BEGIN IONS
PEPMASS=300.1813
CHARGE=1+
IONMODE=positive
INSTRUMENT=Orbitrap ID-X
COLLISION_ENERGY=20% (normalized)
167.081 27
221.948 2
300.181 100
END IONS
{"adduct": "[M+H]+", "formula": "C16H21N5O", "smiles": "O=C(c1cn2c(n1)CCCC2)N1CCC(c2ccn[nH]2)CC1"}
